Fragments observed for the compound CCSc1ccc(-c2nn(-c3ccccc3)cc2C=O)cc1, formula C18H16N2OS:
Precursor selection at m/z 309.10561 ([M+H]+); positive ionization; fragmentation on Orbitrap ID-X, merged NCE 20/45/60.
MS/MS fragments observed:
309.10564:100[C18H17N2OS+] 281.11118:30[C17H17N2S+] 220.09968:9[C15H12N2+] 219.09170:11[C15H11N2+] 149.02904:18
